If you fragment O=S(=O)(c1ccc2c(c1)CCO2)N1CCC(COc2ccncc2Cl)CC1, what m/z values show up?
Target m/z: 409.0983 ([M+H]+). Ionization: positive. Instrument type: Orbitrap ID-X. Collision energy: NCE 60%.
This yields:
M/Z:
91.0538 119.0489 135.0435 137.0592 147.0548 183.0106 280.1001
Intensity:
111 43 583 186 999 945 80
assignment:
[C7H7+] [C8H7O+] - - - [C8H7O3S+] [C14H18NO3S+]
